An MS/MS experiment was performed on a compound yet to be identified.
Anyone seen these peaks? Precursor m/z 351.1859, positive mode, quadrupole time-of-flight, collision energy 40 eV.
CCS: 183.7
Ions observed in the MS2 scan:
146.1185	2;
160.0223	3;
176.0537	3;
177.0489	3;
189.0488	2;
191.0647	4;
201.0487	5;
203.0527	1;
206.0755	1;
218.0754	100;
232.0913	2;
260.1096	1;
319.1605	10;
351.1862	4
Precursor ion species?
[M+H]+
Write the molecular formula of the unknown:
C17H26N4O2S
Identify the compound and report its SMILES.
COCCN(CCOC)Cc1nc(N)c2c3c(sc2n1)CCCC3
